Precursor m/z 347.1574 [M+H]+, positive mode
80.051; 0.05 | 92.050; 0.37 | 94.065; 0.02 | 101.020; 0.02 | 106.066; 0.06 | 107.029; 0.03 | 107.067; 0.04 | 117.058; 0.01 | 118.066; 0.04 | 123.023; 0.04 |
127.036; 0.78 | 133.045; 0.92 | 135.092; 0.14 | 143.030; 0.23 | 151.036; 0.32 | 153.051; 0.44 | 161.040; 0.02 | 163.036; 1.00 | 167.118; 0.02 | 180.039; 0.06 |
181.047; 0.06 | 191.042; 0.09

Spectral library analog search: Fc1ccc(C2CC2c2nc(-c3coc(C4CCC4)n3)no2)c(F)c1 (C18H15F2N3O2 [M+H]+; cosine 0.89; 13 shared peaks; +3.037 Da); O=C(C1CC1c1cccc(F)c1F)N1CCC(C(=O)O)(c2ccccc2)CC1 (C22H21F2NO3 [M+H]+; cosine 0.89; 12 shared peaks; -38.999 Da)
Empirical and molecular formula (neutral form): C19H20F2N2O2
Elemental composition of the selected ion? C19H21F2N2O2+
Give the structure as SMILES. COCCN(Cc1ccccn1)C(=O)C1CC1c1ccc(F)cc1F
MS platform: Bruker timsTOF Pro 2
Which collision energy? 60 eV
Collision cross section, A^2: 177.4
